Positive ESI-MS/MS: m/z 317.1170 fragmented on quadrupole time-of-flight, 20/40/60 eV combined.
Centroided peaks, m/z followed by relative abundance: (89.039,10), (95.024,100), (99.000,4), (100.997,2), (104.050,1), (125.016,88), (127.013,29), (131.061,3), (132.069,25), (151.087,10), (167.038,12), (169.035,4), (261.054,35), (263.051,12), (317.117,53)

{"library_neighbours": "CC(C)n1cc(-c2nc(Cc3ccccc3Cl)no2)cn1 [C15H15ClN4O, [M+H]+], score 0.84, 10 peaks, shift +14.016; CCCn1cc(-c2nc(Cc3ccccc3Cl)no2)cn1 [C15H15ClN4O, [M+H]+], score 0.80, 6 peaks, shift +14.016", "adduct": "[M+H]+", "formula": "C16H17ClN4O", "precursor_ion": "C16H18ClN4O+", "neutral_losses": "C4H8 (butene) to 261.054", "rdbe": "10", "smiles": "CC(C)(C)n1cc(-c2nc(Cc3ccccc3Cl)no2)cn1"}
